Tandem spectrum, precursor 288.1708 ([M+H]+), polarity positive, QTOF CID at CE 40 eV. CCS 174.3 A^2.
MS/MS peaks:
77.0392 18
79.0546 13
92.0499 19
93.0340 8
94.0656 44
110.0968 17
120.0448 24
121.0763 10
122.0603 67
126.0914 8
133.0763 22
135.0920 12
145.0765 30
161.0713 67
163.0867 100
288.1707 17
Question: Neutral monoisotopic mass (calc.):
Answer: 287.1634
Question: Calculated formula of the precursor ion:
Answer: C16H22N3O2+
Question: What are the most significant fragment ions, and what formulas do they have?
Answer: 163.0867 C9H11N2O+, 161.0713 C9H9N2O+, 122.0603 C7H8NO+
Question: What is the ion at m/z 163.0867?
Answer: C9H11N2O+
Question: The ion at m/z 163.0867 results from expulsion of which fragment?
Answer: C7H11NO
Question: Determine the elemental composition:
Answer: C16H21N3O2
Question: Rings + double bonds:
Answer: 8
Question: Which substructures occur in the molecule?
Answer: amide; alcohol; pyrrolidine; pyrimidine
Question: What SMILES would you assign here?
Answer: Cc1ncc(C(=O)N2CCC(O)(C3CC3)C2)c(C2CC2)n1
